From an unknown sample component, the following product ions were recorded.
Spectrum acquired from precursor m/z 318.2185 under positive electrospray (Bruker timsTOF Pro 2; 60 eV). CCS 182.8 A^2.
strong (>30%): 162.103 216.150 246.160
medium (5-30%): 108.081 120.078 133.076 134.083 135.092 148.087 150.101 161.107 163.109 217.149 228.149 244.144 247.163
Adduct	[M+H]+
Neutral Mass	317.2103
Formula	C18H27N3O2
Smiles	c1(C)cc(N2CCC3(CC2)C(O)CC3OCC)nc(C2CC2)n1
